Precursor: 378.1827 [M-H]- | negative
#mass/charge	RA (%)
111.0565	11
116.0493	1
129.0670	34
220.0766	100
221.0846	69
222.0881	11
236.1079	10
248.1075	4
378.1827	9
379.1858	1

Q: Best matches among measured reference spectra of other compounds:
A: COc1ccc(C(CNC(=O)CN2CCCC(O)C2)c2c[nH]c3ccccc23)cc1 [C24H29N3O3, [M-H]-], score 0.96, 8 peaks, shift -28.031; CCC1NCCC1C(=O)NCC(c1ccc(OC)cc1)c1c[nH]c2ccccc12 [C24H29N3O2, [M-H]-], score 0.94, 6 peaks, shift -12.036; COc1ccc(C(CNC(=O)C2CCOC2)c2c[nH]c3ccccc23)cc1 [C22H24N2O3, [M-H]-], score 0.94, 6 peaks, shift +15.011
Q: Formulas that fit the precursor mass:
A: C22H25N3O3 (+1.0 ppm), C21H30ClNO3 (-3.8 ppm), C14H26FN5O6 (+8.6 ppm); 58 CHNOPSFCl formulas within 10 ppm
Q: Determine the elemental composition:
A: C22H25N3O3
Q: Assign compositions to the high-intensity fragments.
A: 221.0846 C15H11NO-, 220.0766 C15H10NO-, 129.0670 C5H9N2O2-
Q: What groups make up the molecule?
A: amide; alcohol; methoxy; secondary amine; benzene ring; indole; pyrrolidine
Q: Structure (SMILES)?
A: COc1ccc(C(CNC(=O)C2CC(O)CN2)c2c[nH]c3ccccc23)cc1
Q: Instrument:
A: Bruker timsTOF Pro 2
Q: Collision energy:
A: 40 eV
Q: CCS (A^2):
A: 192.5
